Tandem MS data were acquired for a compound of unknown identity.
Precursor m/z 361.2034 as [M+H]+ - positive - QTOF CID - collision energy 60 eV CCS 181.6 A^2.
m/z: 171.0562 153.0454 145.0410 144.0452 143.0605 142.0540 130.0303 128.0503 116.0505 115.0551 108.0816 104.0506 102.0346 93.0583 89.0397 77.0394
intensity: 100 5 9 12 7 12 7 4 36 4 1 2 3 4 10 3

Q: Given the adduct [M+H]+, what is the neutral mass? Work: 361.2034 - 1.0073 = 360.1961 Da.
48 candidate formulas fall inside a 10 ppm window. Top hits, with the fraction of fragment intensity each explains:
C19H25FN4O2 -0.1 ppm, 100%
C20H29N2O2P -1.5 ppm, 100%
C22H24N4O +3.1 ppm, 100%
C19H28N4OS -6.3 ppm, 100%
Coverage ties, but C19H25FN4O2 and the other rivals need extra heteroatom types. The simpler C22H24N4O is right (+3.1 ppm; RDBE 13).
MS2 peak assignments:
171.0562 C10H7N2O+, loss of C12H18N2
153.0454 C10H5N2+, loss of C12H20N2O
145.0410 C8H5N2O+, loss of C14H20N2
143.0605 C9H7N2+, loss of C13H18N2O
142.0540 C9H6N2+, loss of C13H19N2O
116.0505 C8H6N+, loss of C14H19N3O
89.0397 C7H5+, loss of C15H20N4O
Fragment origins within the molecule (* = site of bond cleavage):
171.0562 *C(=O)c1ccnn1-c1ccccc1
143.0605 *c1ccnn1-c1ccccc1
142.0540 *c1ccnn1-c1ccccc1
116.0505 *C(*)N(C)c1ccccc1
The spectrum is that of N-methyl-N-phenyl-1-(1-phenyl-1H-pyrazole-5-carbonyl)piperidin-4-amine, C22H24N4O, SMILES c1cccc(N(C)C2CCN(C(=O)c3ccnn3-c3ccccc3)CC2)c1.
